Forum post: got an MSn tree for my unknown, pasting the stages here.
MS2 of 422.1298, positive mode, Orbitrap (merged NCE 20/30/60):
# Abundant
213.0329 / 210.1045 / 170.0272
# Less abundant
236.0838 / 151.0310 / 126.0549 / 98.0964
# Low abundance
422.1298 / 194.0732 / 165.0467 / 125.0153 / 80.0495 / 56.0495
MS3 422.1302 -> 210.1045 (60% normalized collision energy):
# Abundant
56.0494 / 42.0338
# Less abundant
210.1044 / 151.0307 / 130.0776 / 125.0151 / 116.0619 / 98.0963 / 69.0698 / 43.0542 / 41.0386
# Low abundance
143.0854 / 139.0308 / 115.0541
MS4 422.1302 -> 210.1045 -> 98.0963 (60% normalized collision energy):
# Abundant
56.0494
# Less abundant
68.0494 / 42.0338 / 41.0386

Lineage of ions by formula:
C20H25ClN3O3S+ -(C8H8N2O3S)-> C12H17ClN+ -(C6H5Cl)-> C6H12N+
Which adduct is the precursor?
[M+H]+
Elemental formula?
C20H24ClN3O3S
Annotated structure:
CC1(c2ccc(Cl)cc2)CCN(C(=O)NCc2ncccc2S(C)(=O)=O)CC1
